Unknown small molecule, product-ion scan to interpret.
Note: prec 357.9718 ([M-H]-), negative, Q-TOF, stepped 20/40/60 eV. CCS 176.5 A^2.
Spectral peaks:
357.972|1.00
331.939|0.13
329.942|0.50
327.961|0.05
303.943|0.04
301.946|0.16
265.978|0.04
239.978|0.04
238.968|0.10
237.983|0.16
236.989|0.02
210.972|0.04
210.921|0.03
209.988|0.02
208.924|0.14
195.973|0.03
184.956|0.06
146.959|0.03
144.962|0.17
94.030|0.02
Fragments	329.942 C12H6Cl2NO4S-; 327.961 C13H8Cl2NO3S-; 301.946 C11H6Cl2NO3S-; 208.924 C6H3Cl2O2S-; 144.962 C6H3Cl2-
Neutral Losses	C2H4 (ethylene) to 329.942, CH2O (formaldehyde) to 327.961
Formula	C14H11Cl2NO4S
Smiles	O=S(=O)(Nc1ccc2c(c1)OCCO2)c1cc(Cl)cc(Cl)c1
